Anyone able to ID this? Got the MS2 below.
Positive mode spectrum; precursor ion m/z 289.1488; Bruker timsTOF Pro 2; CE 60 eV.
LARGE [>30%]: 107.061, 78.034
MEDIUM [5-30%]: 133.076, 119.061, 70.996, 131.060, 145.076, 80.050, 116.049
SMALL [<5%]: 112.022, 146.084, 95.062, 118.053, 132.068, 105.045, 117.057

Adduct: [M+H]+
Predicted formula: C15H20N4S
Structure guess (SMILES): Cc1nc(CNC2CCN(c3ccccn3)CC2)cs1
Title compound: N-[(2-methyl-1,3-thiazol-4-yl)methyl]-1-(pyridin-2-yl)piperidin-4-amine
